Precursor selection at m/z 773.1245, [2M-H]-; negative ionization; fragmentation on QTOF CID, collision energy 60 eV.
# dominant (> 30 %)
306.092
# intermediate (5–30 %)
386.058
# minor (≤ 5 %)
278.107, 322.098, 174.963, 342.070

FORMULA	C15H18ClN3O5S
NAME	2-chloro-4-{[1-(2-methoxyethyl)-3,5-dimethyl-1H-pyrazol-4-yl]sulfamoyl}benzoic acid
SMILES	c1(C)nn(CCOC)c(C)c1NS(=O)(=O)c1ccc(C(=O)O)c(Cl)c1
